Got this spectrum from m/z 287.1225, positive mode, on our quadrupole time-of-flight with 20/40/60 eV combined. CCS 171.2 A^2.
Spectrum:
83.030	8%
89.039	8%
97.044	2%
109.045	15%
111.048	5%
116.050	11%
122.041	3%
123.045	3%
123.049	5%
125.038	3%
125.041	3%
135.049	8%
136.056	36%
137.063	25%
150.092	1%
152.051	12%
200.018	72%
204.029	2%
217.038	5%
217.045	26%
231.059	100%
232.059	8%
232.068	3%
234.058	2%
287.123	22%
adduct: [M+H-CH3OH]+
formula: C14H23FN2O3S
smiles: CNS(=O)(=O)c1ccc(NCC(OC)C(C)(C)C)c(F)c1
